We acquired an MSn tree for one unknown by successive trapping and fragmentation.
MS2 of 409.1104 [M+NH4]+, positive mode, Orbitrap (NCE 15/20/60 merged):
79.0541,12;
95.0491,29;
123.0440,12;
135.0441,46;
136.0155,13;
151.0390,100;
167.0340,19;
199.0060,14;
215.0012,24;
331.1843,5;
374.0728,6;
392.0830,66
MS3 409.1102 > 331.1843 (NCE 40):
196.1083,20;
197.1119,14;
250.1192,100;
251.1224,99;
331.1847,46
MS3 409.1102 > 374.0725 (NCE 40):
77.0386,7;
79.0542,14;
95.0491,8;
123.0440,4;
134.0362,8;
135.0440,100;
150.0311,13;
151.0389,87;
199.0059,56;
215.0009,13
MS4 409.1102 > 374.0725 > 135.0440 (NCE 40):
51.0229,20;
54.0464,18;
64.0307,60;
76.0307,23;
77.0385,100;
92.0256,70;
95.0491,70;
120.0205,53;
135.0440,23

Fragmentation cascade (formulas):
C15H25N2O7S2+ -(H5NO)-> C15H20NO6S2+ -(C7H13NO4S2)-> C8H7O2+
Question: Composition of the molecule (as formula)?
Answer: C15H21NO7S2
Question: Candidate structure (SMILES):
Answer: O(C)c1ccc(S(=O)(=O)N2CCCC(S(C)(=O)=O)CC2)cc1C(=O)O
